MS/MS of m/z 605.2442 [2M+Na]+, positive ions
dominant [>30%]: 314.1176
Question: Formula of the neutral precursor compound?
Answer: C16H18FNO3
Question: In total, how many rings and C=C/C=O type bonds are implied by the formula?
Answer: 8
Question: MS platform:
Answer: Bruker timsTOF Pro 2
Question: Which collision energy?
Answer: 20 eV
Question: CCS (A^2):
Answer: 238.0
